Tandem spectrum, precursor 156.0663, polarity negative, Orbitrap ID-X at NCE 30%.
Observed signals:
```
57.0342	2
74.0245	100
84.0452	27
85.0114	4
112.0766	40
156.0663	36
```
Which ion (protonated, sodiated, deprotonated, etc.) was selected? [M-H]-
Determine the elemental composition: C7H11NO3
What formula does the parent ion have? C7H10NO3-
Which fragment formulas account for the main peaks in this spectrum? 112.0766 C6H10NO-; 84.0452 C4H6NO-; 74.0245 C2H4NO2-
What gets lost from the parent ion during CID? CO2 (carbon dioxide) to 112.0766
Identify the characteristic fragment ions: 74.0245 = glycinate
RDB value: 3
SMILES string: O=C(O)CNC(=O)C1CCC1
